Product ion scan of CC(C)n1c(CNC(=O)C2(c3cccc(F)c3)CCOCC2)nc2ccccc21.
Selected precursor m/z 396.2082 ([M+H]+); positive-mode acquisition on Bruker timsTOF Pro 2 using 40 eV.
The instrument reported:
83.049:0.033 = C5H7O+
109.045:0.399 = C7H6F+
123.061:0.216 = C8H8F+
131.061:0.872 = C8H7N2+
135.061:0.329 = C9H8F+
146.054:0.078 = C10H7F+
148.087:0.210 = C8H10N3+
149.077:0.806 = C10H10F+
151.056:0.047 = C9H8FO+
151.092:0.085 = C10H12F+
161.076:0.559 = C11H10F+
173.108:0.985
179.087:1.000 = C11H12FO+
190.134:0.088 = C11H16N3+
354.162:0.495 = C20H21FN3O2+
396.209:0.442 = C23H27FN3O2+
CCS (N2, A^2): 195.3
